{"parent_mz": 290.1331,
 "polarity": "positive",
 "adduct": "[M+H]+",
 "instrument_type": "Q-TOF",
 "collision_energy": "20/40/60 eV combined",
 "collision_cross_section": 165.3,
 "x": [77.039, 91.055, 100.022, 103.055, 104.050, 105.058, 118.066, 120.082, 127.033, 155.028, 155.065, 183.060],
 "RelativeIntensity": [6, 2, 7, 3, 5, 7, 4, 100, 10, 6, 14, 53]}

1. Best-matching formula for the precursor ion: C15H20N3OS+
2. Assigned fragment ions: 183.060 C8H11N2OS+, 155.065 C7H11N2S+, 155.028 C6H7N2OS+, 127.033 C5H7N2S+, 120.082 C8H10N+, 105.058 C7H7N+, 100.022 C4H6NS+, 77.039 C6H5+
3. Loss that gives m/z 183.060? C7H9N
4. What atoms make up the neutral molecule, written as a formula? C15H19N3OS
5. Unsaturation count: 8
6. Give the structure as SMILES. CCN(C(=O)CN(C)c1ccccc1)c1nc(C)cs1
